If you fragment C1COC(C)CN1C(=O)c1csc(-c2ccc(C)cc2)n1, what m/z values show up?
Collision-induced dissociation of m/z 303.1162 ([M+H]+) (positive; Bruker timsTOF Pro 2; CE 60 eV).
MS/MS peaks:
77.0390/0.03[C6H5+] 84.9747/0.05 90.0470/0.06[C7H6+] 91.0549/0.25[C7H7+] 103.0547/0.28 116.0503/0.08 117.0582/0.34 123.0272/0.09 130.0661/1.00 134.0194/0.03 135.0271/0.08 140.0504/0.08 141.0570/0.04 142.0658/0.14 147.0273/0.26 159.0147/0.48[C9H5NS+] 172.0227/0.05[C10H6NS+] 173.0299/0.06[C10H7NS+] 174.0381/0.74[C10H8NS+] 202.0334/0.13[C11H8NOS+]
CCS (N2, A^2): 172.4
